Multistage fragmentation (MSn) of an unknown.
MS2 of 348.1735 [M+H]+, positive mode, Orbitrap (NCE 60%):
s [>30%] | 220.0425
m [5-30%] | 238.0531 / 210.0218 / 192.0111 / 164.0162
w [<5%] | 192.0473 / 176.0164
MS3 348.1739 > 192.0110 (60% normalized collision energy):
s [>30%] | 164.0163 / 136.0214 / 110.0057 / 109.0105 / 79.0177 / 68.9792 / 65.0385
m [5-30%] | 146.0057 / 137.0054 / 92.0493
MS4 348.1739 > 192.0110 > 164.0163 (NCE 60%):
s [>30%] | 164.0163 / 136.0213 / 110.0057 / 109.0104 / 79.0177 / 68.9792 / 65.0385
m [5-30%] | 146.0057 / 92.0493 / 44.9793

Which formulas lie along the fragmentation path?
C18H26N3O2S+ -(C9H20N2)-> C9H6NO2S+ -(CO)-> C8H6NOS+
Question: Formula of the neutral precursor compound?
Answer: C18H25N3O2S
Question: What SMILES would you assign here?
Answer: CCn1ccc2sc(C)c(C(=O)N3CCN(C(C)C)CC3)c2c1=O
Question: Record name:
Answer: 5-ETHYL-2-METHYL-3-[4-(PROPAN-2-YL)PIPERAZINE-1-CARBONYL]-4H,5H-THIENO[3,2-C]PYRIDIN-4-ONE
